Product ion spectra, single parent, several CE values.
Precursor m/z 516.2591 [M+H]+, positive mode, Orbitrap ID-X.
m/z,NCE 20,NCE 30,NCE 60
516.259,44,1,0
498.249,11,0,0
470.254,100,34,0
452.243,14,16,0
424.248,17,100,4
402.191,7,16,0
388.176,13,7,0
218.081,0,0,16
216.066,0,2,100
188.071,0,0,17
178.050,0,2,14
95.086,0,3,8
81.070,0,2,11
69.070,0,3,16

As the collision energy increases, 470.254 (C27H36NO6+) gives way to 216.066 (C12H10NO3+) as the dominant ion.
Formula: C28H37NO8
Smiles: CC(C)=CCCC(C)=CCCC1(C)Oc2c(c(O)cc3c2CN(C(CCC(=O)O)C(=O)O)C3=O)CC1O
